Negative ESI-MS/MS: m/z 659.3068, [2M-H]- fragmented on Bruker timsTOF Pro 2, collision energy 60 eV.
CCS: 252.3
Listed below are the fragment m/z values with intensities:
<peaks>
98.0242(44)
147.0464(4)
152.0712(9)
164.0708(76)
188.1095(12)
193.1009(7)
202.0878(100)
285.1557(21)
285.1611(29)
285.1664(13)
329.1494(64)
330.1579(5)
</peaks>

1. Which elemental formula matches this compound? C18H22N2O4
2. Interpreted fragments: 329.1494 C18H21N2O4-, 285.1611 C17H21N2O2-, 202.0878 C12H12NO2-, 164.0708 C9H10NO2-, 98.0242 C4H4NO2-
3. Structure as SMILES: O=C(NC(Cc1ccccc1)C(=O)O)C1CC(=O)N(CC2CC2)C1
